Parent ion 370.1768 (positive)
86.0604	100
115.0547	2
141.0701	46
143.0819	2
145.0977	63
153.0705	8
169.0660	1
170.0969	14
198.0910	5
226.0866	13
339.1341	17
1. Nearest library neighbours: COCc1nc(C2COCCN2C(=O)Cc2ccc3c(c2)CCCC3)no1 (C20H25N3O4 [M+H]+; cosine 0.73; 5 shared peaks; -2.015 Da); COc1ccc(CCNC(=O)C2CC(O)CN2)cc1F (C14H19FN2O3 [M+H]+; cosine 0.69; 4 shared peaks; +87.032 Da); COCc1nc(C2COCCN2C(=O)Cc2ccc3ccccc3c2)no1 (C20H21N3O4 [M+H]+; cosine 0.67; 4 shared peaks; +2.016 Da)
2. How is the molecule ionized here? [M+H]+
3. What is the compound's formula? C20H23N3O4
4. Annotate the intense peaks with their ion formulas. 339.1341 C19H19N2O4+, 170.0969 C12H12N+, 145.0977 C6H13N2O2+, 141.0701 C11H9+, 86.0604 C4H8NO+
5. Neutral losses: CH5N (methylamine) to 339.1341
6. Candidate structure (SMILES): CNC(=O)C1COCCN1C(=O)CNC(=O)Cc1cccc2ccccc12
7. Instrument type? Bruker timsTOF Pro 2
8. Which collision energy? 20/40/60 eV combined
9. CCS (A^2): 186.2
